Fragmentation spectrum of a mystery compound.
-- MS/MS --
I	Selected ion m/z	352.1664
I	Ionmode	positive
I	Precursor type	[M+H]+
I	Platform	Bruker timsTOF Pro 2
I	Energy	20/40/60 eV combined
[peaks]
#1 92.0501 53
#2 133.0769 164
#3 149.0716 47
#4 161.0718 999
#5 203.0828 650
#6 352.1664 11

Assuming [M+H]+, what neutral mass results? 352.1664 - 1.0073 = 351.1591 Da.
The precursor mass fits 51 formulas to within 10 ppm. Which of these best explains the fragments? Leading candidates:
C13H21N9OS +0.4 ppm, 100%
C17H22FN3O4 -0.9 ppm, 100%
C20H21N3O3 +2.4 ppm, 100%
Candidate C20H21N3O3 preferred (+2.4 ppm, RDBE 12); candidates such as C13H21N9OS achieve the same coverage only with more heteroatom kinds.
Annotated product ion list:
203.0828 C11H11N2O2+, loss of C9H11NO
161.0718 C9H9N2O+, loss of C11H13NO2
149.0716 C8H9N2O+, loss of C12H13NO2
133.0769 C8H9N2+, loss of C12H13NO3
92.0501 C6H6N+, loss of C14H16N2O3
Possible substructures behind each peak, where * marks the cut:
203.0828 *C(=O)CCn1c(=O)n(C)c2ccccc21
161.0718 *Cn1c(=O)n(C)c2ccccc21
149.0716 *n1c(=O)n(C)c2ccccc21
Annotation: O1CC(C)N(C(=O)CCn2c(=O)n(C)c3ccccc32)c2ccccc21, C20H21N3O3
